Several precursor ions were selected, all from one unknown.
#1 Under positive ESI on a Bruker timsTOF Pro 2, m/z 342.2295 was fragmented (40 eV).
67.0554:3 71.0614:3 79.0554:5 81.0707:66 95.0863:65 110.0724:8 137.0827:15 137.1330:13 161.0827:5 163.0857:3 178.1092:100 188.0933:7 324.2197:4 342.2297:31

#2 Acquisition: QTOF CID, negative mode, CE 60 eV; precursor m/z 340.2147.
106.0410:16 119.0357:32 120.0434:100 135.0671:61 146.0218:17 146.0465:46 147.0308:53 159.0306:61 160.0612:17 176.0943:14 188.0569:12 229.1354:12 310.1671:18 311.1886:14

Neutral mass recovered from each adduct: 341.2222 from 342.2295 as [M+H]+, 341.2220 from 340.2147 as [M-H]-.
formula: C19H27N5O
fragments: from the [M+H]+ precursor, 178.1092 C8H12N5+, 137.1330 C10H17+, 110.0724 C5H8N3+, 95.0863 C7H11+, 81.0707 C6H9+
smiles: Cn1cc(-c2nn(C)cc2NC(=O)C2CCC3CCCCC3C2)cn1
